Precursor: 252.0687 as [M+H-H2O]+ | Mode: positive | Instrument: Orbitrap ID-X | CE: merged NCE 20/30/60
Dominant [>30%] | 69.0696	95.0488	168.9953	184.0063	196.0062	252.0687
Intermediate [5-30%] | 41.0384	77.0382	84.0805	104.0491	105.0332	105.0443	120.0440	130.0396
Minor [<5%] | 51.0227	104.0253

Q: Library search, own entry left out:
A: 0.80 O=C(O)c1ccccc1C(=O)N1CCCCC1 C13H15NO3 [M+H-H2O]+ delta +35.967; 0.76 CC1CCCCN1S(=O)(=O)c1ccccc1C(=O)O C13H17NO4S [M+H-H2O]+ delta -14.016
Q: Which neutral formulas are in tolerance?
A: C12H15NO4S (-0.7 ppm), C10H9F2N5O2 (-1.6 ppm), C7H16ClN5O2S (+2.5 ppm), C13H16FNS2 (+4.3 ppm); 11 CHNOPSFCl formulas within 5 ppm
Q: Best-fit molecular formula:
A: C12H15NO4S
Q: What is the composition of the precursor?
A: C12H14NO3S+
Q: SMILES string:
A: O=C(O)c1ccccc1S(=O)(=O)N1CCCCC1
